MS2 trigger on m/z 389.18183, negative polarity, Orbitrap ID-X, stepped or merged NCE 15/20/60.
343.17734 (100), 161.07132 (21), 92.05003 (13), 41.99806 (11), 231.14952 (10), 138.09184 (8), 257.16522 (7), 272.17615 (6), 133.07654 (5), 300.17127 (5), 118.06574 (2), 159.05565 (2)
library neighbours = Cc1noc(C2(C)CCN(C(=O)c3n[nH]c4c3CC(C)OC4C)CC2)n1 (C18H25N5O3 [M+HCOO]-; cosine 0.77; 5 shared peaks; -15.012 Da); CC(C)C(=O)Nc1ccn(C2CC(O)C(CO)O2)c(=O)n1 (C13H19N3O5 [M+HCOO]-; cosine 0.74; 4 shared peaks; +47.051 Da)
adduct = [M+HCOO]-
formula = C18H24N4O3
fragments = 343.17734 C18H23N4O3-; 161.07132 C9H9N2O-; 92.05003 C6H6N-
diagnostic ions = 41.99806 = cyanate
smiles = CC1(c2cccc(NC(=O)CCC3CCNCC3)c2)NC(=O)NC1=O
